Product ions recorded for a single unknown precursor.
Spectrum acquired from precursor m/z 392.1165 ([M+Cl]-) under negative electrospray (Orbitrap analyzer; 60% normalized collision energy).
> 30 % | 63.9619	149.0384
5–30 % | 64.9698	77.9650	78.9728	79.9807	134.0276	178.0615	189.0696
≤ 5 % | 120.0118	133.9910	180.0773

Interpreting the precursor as [M+Cl]- gives M = 392.1165 - 34.9694, i.e. 357.1471 Da.
Formula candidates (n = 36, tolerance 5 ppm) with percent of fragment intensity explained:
C14H23N5O4S +0.1 ppm, 100%
C9H24ClN9O2S +2.5 ppm, 100%
C11H24FN5O5S -3.1 ppm, 92%
C13H27NO8S +3.8 ppm, 56%
C12H28N3O5PS -4.6 ppm, 91%
Parsimony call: C14H23N5O4S (+0.1 ppm, RDBE 6) beats C9H24ClN9O2S, which covers the fragments equally but needs more heteroatom kinds.
Top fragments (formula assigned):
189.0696 C7H13N2O2S-, loss of C7H10ClN3O2
149.0384 C4H9N2O2S-, loss of C10H14ClN3O2
78.9728 HNO2S-, loss of C14H22ClN4O2
64.9698 HO2S-, loss of C14H22ClN5O2
63.9619 O2S-, loss of C14H23ClN5O2
Which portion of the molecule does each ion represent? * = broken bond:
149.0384 *NS(=O)(=O)N1CCCC1
78.9728 *NS(*)(=O)=O
Assigned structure Cn1c(N2CCC(NS(=O)(=O)N3CCCC3)C2)cc(=O)n(C)c1=O; molecular formula C14H23N5O4S.
